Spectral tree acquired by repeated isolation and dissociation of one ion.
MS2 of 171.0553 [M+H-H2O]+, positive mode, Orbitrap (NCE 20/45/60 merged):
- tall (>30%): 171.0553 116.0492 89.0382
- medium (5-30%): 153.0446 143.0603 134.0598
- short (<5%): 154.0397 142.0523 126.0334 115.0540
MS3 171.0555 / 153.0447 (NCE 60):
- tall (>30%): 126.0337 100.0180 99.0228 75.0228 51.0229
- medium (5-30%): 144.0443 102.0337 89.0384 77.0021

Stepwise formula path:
C10H7N2O+, minus H2O gives C10H5N2+
{"formula": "C10H8N2O2", "smiles": "c1(-c2cn[nH]c2)ccccc1C(=O)O", "name": "2-(1H-pyrazol-4-yl)benzoic acid"}
